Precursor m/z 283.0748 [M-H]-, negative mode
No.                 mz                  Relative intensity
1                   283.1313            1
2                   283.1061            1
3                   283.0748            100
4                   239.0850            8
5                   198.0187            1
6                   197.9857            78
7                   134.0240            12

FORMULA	C12H16N2O4S
FRAGMENTS	239.0850 C11H15N2O2S-; 197.9857 C7H4NO4S-; 134.0240 C7H4NO2-
NEUTRAL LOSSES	CO2 (carbon dioxide) to 239.0850; C5H11N (piperidine) to 197.9857
SMILES	O=C(O)c1ccccc1NS(=O)(=O)N1CCCCC1
INSTRUMENT	Orbitrap ID-X
COLLISION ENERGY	NCE 20
